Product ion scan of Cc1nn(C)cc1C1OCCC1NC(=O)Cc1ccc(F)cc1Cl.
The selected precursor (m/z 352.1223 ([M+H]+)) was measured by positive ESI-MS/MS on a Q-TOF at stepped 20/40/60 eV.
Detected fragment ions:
# Ion m/z, abundance
86.061, 21
97.077, 9
107.030, 4
109.077, 11
123.092, 6
135.092, 4
137.071, 4
143.006, 100
147.092, 7
152.119, 12
164.119, 31
165.106, 11
182.129, 64
256.054, 75
334.112, 8
352.123, 63
